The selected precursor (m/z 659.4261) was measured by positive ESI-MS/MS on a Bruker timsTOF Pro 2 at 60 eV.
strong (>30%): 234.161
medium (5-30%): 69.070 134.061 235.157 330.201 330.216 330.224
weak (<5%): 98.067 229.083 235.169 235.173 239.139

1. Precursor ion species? [2M+H]+
2. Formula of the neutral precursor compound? C19H27N3O2
3. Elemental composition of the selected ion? C38H55N6O4+
4. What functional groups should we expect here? amide, pyridine, piperidine
5. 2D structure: CCC1CC1C(=O)N1CCC(NC(=O)Cc2cncc(C)c2)CC1
